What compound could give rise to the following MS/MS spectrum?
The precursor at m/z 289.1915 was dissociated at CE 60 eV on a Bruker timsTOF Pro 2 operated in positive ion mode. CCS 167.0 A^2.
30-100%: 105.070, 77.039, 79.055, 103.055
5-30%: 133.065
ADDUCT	[M+H]+
FORMULA	C17H24N2O2
SMILES	Cc1cccc(C)c1C(=O)N1CCCC(CC(N)=O)CC1
NAME	2-[1-(2,6-dimethylbenzoyl)azepan-4-yl]acetamide
